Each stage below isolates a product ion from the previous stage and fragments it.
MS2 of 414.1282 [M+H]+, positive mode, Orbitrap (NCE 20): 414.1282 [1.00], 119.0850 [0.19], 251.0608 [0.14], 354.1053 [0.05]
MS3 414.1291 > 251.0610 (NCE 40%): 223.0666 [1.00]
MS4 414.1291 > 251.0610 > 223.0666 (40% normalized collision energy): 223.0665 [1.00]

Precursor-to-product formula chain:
C21H21FN3O3S+ -(C6H13NO2S)-> C15H8FN2O+ -(CO)-> C14H8FN2+
Elemental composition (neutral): C21H20FN3O3S. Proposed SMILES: COC(=O)C(CCSC)NC(=O)c1cc(-c2ccccn2)nc2cc(F)ccc12.
